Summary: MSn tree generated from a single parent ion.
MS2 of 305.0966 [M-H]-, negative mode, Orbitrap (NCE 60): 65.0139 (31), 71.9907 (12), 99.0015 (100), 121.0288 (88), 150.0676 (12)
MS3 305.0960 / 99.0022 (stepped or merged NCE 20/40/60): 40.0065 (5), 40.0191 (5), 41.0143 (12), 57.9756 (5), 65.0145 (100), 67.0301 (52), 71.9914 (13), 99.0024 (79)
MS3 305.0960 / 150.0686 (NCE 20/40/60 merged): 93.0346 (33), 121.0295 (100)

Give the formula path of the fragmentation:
C15H17N2O3S-, minus C12H14O3 gives C3H3N2S-
C15H17N2O3S-, minus C6H7N2OS gives C9H10O2-
1. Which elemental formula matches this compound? C15H18N2O3S
2. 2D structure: CCOc1ccc(CC(=O)Nc2nccs2)cc1OCC
